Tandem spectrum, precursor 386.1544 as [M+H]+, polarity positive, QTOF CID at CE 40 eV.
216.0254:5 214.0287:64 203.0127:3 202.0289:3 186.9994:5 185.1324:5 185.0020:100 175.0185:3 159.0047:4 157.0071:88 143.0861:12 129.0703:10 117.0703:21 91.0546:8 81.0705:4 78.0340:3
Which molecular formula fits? C20H23N3O3S
What's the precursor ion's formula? C20H24N3O3S+
Major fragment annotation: 185.0020 C6H5N2O3S+; 157.0071 C5H5N2O2S+; 143.0861 C11H11+; 129.0703 C10H9+; 117.0703 C9H9+
What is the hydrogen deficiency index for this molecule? 11
Predicted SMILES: NS(=O)(=O)c1ccc(C(=O)N2CC3(CCCCC3)C2c2ccccc2)nc1
